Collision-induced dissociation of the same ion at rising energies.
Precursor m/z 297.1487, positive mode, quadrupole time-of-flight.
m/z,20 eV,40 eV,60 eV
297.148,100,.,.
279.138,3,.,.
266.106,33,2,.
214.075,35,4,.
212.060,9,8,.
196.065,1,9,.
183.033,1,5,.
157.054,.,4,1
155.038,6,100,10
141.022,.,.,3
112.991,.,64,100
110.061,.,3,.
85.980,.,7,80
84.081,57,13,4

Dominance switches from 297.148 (C14H22ClN4O+) to 112.991 (C4H2ClN2+) across the collision energy range.
Which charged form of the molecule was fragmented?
[M+H]+
Exercise: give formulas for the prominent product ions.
266.106 C13H17ClN3O+, 214.075 C9H13ClN3O+, 155.038 C7H8ClN2+, 112.991 C4H2ClN2+, 84.081 C5H10N+
Q: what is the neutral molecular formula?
C14H21ClN4O
Suggested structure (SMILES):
CNC1CCN(C(=O)c2nc(C(C)C)ncc2Cl)CC1
